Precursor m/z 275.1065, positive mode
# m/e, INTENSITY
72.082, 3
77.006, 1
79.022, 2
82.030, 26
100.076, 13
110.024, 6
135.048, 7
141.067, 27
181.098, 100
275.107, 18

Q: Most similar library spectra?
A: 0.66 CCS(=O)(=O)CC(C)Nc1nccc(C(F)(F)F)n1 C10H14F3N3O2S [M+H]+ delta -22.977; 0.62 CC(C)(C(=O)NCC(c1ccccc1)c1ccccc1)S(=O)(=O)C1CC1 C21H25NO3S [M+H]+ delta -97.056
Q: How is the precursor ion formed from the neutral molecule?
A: [M+H]+
Q: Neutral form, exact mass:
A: 274.0987
Q: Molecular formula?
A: C11H18N2O4S
Q: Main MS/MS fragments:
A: 181.098 C9H13N2O2+; 141.067 C6H9N2O2+; 135.048 C5H11O2S+; 100.076 C5H10NO+; 82.030 C4H4NO+
Q: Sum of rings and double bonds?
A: 4
Q: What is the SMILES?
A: c1(C(=O)N(C)C(C)CS(=O)(=O)CC)cc(C)no1
Q: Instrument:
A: Bruker timsTOF Pro 2
Q: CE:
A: stepped 20/40/60 eV
Q: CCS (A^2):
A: 155.8
